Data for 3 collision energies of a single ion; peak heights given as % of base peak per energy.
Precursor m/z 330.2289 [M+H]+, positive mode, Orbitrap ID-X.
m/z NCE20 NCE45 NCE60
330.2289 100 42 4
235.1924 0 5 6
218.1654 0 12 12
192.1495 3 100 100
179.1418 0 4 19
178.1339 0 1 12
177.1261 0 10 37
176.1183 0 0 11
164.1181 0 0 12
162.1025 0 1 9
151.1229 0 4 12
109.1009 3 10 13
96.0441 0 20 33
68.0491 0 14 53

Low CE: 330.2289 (C18H28N5O+) most intense. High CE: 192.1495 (C11H18N3+) most intense.
1. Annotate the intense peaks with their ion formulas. 218.1654 C13H20N3+; 192.1495 C11H18N3+; 179.1418 C10H17N3+; 178.1339 C10H16N3+; 177.1261 C10H15N3+; 176.1183 C10H14N3+; 164.1181 C9H14N3+; 151.1229 C9H15N2+
2. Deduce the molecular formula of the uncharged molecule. C18H27N5O
3. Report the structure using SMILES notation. Cc1nc(N2CCN(Cc3coc(C)n3)CC2)cc(C(C)(C)C)n1
